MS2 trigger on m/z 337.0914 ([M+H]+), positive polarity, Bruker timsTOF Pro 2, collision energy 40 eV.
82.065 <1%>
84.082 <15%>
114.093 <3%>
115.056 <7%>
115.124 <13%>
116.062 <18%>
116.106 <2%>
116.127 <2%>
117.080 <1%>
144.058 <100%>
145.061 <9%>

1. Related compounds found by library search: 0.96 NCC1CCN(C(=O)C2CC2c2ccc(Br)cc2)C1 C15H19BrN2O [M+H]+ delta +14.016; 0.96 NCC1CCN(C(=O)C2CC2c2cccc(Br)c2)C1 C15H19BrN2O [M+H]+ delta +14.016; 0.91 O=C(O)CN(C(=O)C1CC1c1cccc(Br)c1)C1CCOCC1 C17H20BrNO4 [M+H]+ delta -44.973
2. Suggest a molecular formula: C16H21BrN2O
3. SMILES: CNCC1CCN(C(=O)C2CC2c2ccc(Br)cc2)C1
